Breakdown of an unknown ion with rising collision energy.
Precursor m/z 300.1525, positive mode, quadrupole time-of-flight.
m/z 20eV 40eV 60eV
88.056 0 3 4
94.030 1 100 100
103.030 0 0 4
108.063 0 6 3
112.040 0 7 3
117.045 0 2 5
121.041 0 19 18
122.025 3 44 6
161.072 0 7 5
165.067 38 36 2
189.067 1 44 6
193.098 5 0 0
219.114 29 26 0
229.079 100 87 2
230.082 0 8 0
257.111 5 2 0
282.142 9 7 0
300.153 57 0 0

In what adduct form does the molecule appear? [M+H]+. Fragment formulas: 229.079 C10H11F2N2O2+, 219.114 C12H15N2O2+, 189.067 C10H9N2O2+, 165.067 C8H9N2O2+, 122.025 C6H4NO2+. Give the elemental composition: C14H19F2N3O2. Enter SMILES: CCC1CN(C(=O)c2cccc(=O)[nH]2)CCN1CC(F)F. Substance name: 6-[4-(2,2-difluoroethyl)-3-ethylpiperazine-1-carbonyl]-1,2-dihydropyridin-2-one.
